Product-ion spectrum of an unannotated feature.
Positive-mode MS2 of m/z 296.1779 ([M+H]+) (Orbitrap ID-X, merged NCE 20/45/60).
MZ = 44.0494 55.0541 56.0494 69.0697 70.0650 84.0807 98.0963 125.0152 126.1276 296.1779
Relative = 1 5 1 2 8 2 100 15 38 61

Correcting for [M+H]+, the parent compound comes out at 296.1779 - 1.0073 = 295.1706 Da.
8 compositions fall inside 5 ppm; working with C17H26ClNO (+1.1 ppm; RDBE 5).
The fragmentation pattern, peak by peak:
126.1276 C8H16N+, loss of C9H11ClO
125.0152 C7H6Cl+, loss of C10H21NO; chlorobenzyl
98.0963 C6H12N+, loss of C11H15ClO
70.0650 C4H8N+, loss of C13H19ClO
55.0541 C4H7+, loss of C13H20ClNO
The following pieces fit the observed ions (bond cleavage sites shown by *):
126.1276 *CCCN1CCCCC1
125.0152 *Cc1ccc(Cl)cc1
98.0963 *CN1CCCCC1
Final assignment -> Pitolisant, C17H26ClNO, Clc1ccc(CCCOCCCN2CCCCC2)cc1
Other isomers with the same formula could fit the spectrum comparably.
